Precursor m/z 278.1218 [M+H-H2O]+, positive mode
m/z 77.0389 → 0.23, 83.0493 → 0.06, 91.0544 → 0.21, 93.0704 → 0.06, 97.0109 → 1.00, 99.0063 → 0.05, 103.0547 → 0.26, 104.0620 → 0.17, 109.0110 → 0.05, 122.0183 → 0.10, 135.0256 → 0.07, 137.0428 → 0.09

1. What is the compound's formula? C15H21NO3S
2. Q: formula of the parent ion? C15H20NO2S+
3. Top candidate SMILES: CC(C)(CC(=O)O)CC(=O)N1CCCC1c1cccs1
4. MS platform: Bruker timsTOF Pro 2
5. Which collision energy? 60 eV
6. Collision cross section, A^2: 159.8
